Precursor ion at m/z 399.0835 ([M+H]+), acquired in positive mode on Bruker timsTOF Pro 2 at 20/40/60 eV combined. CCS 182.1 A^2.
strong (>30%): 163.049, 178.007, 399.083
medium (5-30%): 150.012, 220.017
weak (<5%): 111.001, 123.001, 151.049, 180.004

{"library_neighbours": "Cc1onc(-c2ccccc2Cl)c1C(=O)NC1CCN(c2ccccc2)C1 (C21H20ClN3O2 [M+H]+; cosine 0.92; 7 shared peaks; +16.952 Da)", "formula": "C17H14ClF3N4O2", "fragments": "220.017 C11H7ClNO2+, 163.049 C6H6F3N2+", "smiles": "Cc1onc(-c2ccccc2Cl)c1C(=O)NCc1nccn1CC(F)(F)F", "name": "3-(2-chlorophenyl)-5-methyl-N-{[1-(2,2,2-trifluoroethyl)-1H-imidazol-2-yl]methyl}-1,2-oxazole-4-carboxamide"}
